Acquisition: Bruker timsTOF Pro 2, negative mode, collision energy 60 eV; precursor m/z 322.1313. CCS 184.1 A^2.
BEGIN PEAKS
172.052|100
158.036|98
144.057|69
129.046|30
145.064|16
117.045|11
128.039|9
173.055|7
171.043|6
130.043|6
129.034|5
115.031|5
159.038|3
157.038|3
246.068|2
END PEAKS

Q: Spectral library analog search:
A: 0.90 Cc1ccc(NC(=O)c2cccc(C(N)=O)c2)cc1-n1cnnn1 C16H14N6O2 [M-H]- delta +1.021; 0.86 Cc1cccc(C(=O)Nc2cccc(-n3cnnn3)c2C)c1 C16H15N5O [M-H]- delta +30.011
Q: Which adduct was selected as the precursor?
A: [M-H]-
Q: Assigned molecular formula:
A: C17H17N5O2
Q: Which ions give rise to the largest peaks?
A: 144.057 C8H6N3-; 130.043 C7H4N3-
Q: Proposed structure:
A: COCc1cccc(C(=O)Nc2ccc(C)c(-n3cnnn3)c2)c1
